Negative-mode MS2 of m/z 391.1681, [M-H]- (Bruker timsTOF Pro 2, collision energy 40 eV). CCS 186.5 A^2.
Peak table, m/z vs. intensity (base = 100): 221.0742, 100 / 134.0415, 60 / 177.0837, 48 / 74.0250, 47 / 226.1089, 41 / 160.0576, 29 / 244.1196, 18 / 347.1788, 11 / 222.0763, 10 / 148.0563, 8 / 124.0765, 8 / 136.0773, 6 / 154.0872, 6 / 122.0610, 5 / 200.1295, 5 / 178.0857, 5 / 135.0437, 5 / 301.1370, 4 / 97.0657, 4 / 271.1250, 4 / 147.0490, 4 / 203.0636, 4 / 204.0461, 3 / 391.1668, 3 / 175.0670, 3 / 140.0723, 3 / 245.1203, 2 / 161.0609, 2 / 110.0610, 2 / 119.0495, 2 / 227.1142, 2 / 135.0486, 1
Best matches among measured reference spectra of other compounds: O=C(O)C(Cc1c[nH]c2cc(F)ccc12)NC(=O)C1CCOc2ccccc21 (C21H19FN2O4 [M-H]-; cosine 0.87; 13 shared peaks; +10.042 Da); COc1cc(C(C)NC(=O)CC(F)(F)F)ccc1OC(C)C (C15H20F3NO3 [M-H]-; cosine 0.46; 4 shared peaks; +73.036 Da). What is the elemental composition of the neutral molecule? C20H25FN2O5. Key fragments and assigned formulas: 221.0742 C11H10FN2O2-; 177.0837 C10H10FN2-; 134.0415 C8H5FN-. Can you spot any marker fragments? 74.0250 = glycinate. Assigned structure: CCOC1COCCC1CC(=O)NC(Cc1c[nH]c2cc(F)ccc12)C(=O)O.
